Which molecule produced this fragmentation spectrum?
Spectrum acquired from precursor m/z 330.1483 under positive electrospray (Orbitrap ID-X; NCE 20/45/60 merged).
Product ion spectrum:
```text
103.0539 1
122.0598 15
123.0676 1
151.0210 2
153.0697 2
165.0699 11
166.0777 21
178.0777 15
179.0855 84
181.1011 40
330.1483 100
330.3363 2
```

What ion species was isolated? [M+H]+
Neutral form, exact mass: 329.1416
State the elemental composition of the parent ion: C22H20NO2+
What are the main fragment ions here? 181.1011 C14H13+; 179.0855 C14H11+; 178.0777 C14H10+; 166.0777 C13H10+; 122.0598 C7H8NO+
m/z 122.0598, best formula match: C7H8NO+
Interpret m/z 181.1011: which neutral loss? C8H7NO2
Molecular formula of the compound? C22H19NO2
Degrees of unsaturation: 14
Functional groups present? amide; methoxy; benzene ring
Candidate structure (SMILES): COc1ccc(NC(=O)C2(C)c3ccccc3-c3ccccc32)cc1
